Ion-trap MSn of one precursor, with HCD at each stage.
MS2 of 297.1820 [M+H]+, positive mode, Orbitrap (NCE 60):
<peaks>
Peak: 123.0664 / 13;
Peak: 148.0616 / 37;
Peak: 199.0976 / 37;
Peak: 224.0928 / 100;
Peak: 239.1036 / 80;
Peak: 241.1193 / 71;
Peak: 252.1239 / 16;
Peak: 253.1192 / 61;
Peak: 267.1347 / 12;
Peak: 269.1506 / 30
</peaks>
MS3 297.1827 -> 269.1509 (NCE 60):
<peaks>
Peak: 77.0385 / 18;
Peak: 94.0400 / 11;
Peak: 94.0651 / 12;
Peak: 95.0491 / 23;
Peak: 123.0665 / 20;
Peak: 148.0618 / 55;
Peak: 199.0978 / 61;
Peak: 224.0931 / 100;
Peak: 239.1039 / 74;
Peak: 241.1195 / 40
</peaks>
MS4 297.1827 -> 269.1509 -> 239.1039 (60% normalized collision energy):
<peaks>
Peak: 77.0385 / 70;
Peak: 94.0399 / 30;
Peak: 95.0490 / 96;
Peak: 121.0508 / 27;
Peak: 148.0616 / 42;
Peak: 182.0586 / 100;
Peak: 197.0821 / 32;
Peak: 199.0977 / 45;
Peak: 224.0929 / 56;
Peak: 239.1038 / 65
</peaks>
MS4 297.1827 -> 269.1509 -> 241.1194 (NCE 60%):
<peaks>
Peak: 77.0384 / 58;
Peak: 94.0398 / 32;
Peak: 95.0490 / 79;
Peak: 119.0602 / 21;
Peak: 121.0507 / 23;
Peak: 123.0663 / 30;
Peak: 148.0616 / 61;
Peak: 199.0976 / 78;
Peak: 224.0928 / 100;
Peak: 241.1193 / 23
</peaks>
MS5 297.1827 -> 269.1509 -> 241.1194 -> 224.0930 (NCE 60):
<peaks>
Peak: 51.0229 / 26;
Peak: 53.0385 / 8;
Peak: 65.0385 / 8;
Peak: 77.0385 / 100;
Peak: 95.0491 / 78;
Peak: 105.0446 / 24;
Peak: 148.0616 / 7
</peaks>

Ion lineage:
C16H21N6+ -(C2H4)-> C14H17N6+ -(C2H6)-> C12H11N6+
C16H21N6+ -(C2H4)-> C14H17N6+ -(C2H4)-> C12H13N6+ -(H3N)-> C12H10N5+
- Anyone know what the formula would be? C16H20N6
- Compound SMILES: CCN(CC)c1nc(Nc2ccccc2)c2cnn(C)c2n1
